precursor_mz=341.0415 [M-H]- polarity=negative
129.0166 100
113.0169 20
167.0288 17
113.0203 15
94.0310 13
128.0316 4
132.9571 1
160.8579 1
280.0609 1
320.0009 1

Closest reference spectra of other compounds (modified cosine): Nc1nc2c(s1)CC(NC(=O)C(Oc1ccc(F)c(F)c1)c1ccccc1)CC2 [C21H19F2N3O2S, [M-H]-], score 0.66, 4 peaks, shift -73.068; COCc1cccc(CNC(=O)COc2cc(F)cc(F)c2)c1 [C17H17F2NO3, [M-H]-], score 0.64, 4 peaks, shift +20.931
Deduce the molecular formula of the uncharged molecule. C14H12F2N2O4S
Which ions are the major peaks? 167.0288 C7H7N2OS-; 129.0166 C6H3F2O-; 113.0203 C6H3F2-
Any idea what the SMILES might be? CC(Oc1ccc(F)c(F)c1)C(=O)NCc1nc(C(=O)O)cs1
Instrument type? Bruker timsTOF Pro 2
CE: 40 eV
CCS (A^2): 180.0
